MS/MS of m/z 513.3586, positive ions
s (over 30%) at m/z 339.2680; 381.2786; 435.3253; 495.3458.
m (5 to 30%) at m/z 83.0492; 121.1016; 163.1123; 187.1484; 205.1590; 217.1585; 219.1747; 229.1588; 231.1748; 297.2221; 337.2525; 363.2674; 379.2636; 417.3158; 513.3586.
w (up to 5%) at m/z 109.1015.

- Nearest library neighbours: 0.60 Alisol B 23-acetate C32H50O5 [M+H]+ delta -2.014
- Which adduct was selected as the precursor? [M+H-H2O]+
- Formulas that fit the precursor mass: C32H50O6 (+2.2 ppm), C20H51ClN10O2S (+2.5 ppm), C29H54O6S (-4.2 ppm), C27H50F4O5 (+4.6 ppm); 53 CHNOPSFCl formulas within 5 ppm
- Suggest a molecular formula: C32H50O6
- Write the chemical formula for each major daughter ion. 495.3458 C32H47O4+; 435.3253 C30H43O2+; 417.3158 C30H41O+; 381.2786 C26H37O2+; 339.2680 C24H35O+; 337.2525 C24H33O+; 231.1748 C16H23O+; 205.1590 C14H21O+
- Losses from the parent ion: H2O (water) to 495.3458
- Is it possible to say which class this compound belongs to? Lipids and lipid-like molecules > Prenol lipids
- Proposed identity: Alisol F 24-acetate
- Proposed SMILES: CC(=O)OC(C1CC(C)C2=C3CC(O)C4C5(C)CCC(=O)C(C)(C)C5CCC4(C)C3(C)CC2O1)C(C)(C)O
- Instrument: Orbitrap ID-X
- Energy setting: 20% (normalized)
